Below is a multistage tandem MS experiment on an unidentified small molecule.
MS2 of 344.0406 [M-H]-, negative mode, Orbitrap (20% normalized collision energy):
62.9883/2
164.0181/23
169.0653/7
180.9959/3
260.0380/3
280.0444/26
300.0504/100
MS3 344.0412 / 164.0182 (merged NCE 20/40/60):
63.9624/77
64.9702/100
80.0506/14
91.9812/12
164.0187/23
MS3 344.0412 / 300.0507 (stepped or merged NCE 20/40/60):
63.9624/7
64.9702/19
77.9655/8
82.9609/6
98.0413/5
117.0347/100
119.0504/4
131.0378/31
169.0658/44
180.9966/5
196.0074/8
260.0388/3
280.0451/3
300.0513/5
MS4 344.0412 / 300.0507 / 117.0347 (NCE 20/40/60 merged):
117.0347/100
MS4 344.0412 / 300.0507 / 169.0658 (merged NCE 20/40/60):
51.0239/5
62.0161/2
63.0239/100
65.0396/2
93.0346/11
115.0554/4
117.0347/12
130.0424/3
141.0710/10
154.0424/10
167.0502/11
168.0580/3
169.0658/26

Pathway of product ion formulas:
C14H12F2NO5S-, minus C9H5FO3 gives C5H7FNO2S-
C14H12F2NO5S-, minus CO2 gives C13H12F2NO3S-, minus C5H7F2NO2S gives C8H5O-
Question: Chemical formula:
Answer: C14H13F2NO5S
Question: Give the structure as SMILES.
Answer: O=C(O)C1CN(S(=O)(=O)c2cc3ccccc3o2)CCC1(F)F
